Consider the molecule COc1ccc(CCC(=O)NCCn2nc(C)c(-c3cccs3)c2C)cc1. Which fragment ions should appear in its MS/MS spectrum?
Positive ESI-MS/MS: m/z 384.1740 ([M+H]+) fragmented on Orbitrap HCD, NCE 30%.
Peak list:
# s (>30%)
121.064, 206.118
# m (5-30%)
205.080, 222.106, 384.175
# w (<5%)
179.064
